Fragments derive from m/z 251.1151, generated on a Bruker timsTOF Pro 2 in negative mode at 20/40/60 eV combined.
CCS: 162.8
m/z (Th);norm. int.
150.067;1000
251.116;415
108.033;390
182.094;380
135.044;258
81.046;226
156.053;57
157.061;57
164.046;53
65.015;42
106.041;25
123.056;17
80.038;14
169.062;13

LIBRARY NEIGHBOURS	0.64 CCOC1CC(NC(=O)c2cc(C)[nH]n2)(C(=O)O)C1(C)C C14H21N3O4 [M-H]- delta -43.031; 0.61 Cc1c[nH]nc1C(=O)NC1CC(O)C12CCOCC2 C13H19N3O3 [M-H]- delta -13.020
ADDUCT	[M-H]-
CANDIDATE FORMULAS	C11H16N4O3 (+0.5 ppm), C11H24O2S2 (+2.4 ppm), C10H21ClN2O3 (-6.7 ppm); 10 CHNOPSFCl formulas within 10 ppm
FORMULA	C11H16N4O3
FRAGMENTS	182.094 C8H12N3O2-, 156.053 C6H8N2O3-, 150.067 C7H8N3O-, 108.033 C5H4N2O-, 81.046 C4H5N2-
SMILES	COCCN1CN(C(=O)c2cc(C)n[nH]2)CC1=O
NAME	3-(2-methoxyethyl)-1-(3-methyl-1H-pyrazole-5-carbonyl)imidazolidin-4-one
